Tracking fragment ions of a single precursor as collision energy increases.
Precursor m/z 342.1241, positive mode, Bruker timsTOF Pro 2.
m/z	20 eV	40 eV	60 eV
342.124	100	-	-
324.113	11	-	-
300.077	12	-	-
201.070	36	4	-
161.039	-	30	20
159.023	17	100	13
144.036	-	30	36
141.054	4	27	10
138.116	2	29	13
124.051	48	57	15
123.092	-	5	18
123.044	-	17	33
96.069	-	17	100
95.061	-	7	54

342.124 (C13H20N5O4S+) is most intense at low collision energy but is overtaken by 96.069 (C5H8N2+) at high collision energy.
1. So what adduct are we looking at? [M+H]+
2. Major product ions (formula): 324.113 C13H18N5O3S+; 300.077 C10H14N5O4S+; 201.070 C8H13N2O2S+; 138.116 C8H14N2+; 124.051 C5H6N3O+; 123.092 C7H11N2+; 96.069 C5H8N2+; 95.061 C5H7N2+
3. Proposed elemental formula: C13H19N5O4S
4. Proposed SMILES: Cc1nn(C(C)C)c(C)c1S(=O)(=O)Nc1cnn(C)c1C(=O)O
5. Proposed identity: 4-[3,5-dimethyl-1-(propan-2-yl)-1H-pyrazole-4-sulfonamido]-1-methyl-1H-pyrazole-5-carboxylic acid
